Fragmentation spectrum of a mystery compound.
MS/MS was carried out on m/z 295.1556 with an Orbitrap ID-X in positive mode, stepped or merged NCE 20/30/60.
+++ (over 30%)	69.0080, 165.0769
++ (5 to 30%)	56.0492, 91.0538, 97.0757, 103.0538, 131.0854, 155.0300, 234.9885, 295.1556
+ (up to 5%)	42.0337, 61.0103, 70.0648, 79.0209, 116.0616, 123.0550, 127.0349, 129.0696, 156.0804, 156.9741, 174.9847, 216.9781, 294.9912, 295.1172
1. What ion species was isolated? [M+H]+
2. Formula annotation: C17H18N4O
3. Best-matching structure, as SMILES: Cc1cnn(C)c1-c1nc(C2(c3ccccc3)CCC2)no1
4. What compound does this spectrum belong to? 5-(1,4-dimethyl-1H-pyrazol-5-yl)-3-(1-phenylcyclobutyl)-1,2,4-oxadiazole
